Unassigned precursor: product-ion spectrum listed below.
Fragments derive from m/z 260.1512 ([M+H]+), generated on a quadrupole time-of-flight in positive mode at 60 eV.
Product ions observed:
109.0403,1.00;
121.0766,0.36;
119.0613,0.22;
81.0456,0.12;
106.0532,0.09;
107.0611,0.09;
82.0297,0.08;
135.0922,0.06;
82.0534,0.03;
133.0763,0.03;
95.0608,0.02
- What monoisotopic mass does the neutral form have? 259.1433
- Provide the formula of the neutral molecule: C13H17N5O
- Structural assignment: C1Cn2ccnc2CC1CNC(=O)c1cnn(C)c1
